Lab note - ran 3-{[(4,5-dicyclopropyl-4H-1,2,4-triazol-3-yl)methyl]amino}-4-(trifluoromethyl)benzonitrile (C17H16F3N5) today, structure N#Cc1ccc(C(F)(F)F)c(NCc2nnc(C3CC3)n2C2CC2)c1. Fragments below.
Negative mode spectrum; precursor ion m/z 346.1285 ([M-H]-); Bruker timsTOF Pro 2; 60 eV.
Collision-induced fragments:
81.047 100
150.014 10 C8H2F2N-
157.020 16 C9H2FN2-
159.035 9 C9H4FN2-
170.021 30 C8H3F3N-
184.031 58
185.033 43 C8H4F3N2-
185.052 8
